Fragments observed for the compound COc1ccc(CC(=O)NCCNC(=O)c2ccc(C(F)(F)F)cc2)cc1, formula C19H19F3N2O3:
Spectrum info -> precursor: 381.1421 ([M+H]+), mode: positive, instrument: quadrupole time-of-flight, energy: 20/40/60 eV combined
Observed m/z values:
(77.0386, 55)(C6H5+)  (78.0457, 30)(C6H6+)  (91.0542, 47)(C7H7+)  (121.0651, 963)(C8H9O+)  (145.0267, 178)(C7H4F3+)  (173.0216, 521)(C8H4F3O+)  (191.1185, 181)  (192.1023, 99)(C11H14NO2+)  (215.0795, 88)(C10H10F3N2+)  (216.0636, 999)(C10H9F3NO+)  (233.0904, 508)(C10H12F3N2O+)  (381.1417, 235)(C19H20F3N2O3+)
CCS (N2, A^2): 195.9
